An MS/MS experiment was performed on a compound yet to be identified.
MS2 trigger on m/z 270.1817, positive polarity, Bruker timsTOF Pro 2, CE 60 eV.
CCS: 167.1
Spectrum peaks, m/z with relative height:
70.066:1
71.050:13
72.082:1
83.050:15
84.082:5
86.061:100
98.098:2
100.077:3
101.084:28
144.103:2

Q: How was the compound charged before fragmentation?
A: [M+H]+
Q: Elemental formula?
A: C13H23N3O3
Q: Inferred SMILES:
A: C1(CO)(N(C)Cc2noc(C(C)(C)C)n2)CCOC1
